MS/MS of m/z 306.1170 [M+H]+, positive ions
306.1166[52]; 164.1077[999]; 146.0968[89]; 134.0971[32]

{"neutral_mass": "305.1086", "candidate_formulas": "C9H19N7OS2 (+1.6 ppm), C16H19NO3S (+3.8 ppm), C14H16FN5S (-4.3 ppm), C9H13F6N5 (+7.2 ppm), C11H19F4NO2S (+8.1 ppm); 37 CHNOPSFCl formulas within 10 ppm", "formula": "C16H19NO3S", "fragments": "164.1077 C10H14NO+, 146.0968 C10H12N+, 134.0971 C9H12N+", "smiles": "O=S(=O)(Cc1ccccc1NCCCO)c1ccccc1", "instrument": "Bruker timsTOF Pro 2", "collision_energy": "20 eV", "ccs": "166.1"}
